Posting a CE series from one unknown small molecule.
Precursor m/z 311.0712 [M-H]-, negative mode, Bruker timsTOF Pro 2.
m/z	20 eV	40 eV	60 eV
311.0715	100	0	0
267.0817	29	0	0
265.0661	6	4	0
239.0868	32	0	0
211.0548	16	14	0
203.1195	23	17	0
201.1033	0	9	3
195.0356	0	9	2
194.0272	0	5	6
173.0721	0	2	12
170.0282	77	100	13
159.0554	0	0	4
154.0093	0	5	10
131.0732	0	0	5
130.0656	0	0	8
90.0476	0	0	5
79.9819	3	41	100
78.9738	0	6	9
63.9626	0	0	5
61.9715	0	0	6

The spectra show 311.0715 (C13H15N2O5S-) as the strongest signal at low energy, with 79.9819 (H2NO2S-) taking its place at high energy.
Peak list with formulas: 267.0817 C12H15N2O3S-; 239.0868 C11H15N2O2S-; 211.0548 C9H11N2O2S-; 170.0282 C7H8NO2S-; 79.9819 H2NO2S-
Q: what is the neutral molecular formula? C13H16N2O5S
Translate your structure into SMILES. Cc1cc(C(=O)N2CCCC2C(=O)O)ccc1S(N)(=O)=O
